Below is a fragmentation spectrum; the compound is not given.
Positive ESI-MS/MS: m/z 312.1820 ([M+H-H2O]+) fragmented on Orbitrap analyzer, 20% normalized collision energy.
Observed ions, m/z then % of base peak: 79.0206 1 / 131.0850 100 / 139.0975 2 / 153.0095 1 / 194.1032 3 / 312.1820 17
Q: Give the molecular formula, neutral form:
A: C17H23N5O2
Q: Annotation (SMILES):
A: O=C(NCc1ccc(C(C)(C)O)cc1)N1CCn2nc(C)nc2C1
